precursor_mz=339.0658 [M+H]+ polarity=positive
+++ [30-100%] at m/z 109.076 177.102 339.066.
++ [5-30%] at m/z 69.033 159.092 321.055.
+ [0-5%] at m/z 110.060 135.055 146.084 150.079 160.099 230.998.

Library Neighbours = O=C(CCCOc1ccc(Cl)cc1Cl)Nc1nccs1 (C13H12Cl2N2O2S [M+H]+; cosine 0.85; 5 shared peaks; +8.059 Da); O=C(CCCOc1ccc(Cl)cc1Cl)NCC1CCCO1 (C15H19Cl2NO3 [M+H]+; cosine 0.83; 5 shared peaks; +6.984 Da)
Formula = C16H16Cl2N2O2
Neutral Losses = H2O (water) to 321.055
Groups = amide, benzene ring, pyridine, aryl chloride
Smiles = Cc1ccc(NC(=O)CCCOc2ccc(Cl)cc2Cl)nc1
Instrument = Orbitrap ID-X
Collision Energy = 30% (normalized)
